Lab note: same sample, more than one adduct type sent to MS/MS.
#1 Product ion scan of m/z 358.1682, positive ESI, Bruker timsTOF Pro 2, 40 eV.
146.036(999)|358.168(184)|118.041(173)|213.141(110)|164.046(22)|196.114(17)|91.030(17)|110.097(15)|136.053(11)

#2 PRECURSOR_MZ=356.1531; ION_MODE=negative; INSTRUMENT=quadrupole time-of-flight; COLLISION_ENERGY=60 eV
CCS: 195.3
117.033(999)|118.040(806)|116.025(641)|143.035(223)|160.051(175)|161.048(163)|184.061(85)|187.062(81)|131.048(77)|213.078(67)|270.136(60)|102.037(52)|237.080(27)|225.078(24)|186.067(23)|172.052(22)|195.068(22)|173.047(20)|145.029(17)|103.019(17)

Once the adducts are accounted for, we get 357.1609 from 358.1682 as [M+H]+, 357.1604 from 356.1531 as [M-H]-.
FORMULA	C18H20FN5O2
FRAGMENTS	from the [M-H]- precursor, 213.078 C11H9N4O-, 187.062 C9H7N4O-, 143.035 C7H3N4-, 118.040 C6H4N3-, 116.025 C6H2N3-
NAME	3-(1-fluorocyclopropanecarbonyl)-9-{1H-imidazo[4,5-c]pyridine-7-carbonyl}-3,9-diazabicyclo[3.3.1]nonane
SMILES	c1ncc2nc[nH]c2c1C(=O)N1C2CCCC1CN(C(=O)C1(F)CC1)C2
